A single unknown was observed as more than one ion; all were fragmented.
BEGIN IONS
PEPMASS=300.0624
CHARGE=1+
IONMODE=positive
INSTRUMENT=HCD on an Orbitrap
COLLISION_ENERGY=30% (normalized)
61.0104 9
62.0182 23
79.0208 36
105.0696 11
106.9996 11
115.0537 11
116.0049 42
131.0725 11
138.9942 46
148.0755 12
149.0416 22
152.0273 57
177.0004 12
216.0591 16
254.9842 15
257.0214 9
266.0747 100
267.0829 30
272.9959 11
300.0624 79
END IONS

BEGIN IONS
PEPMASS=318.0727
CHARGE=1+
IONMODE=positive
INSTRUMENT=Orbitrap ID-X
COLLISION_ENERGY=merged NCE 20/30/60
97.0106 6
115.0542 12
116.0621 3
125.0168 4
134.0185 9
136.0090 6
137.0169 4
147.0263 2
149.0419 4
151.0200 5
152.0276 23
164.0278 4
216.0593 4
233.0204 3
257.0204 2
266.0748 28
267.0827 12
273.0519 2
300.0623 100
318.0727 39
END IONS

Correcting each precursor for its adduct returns 317.0657 from 300.0624 as [M+H-H2O]+; 317.0654 from 318.0727 as [M+H]+.
Q: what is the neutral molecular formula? C15H15N3OS2
Fragment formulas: from the [M+H]+ precursor, 300.0623 C15H14N3S2+, 152.0276 C6H6N3S+, 136.0090 C6H4N2S+, 134.0185 C8H6S+, 97.0106 C5H5S+
Deduced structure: OC(CNc1nc2cnccc2s1)(c1cccs1)C1CC1
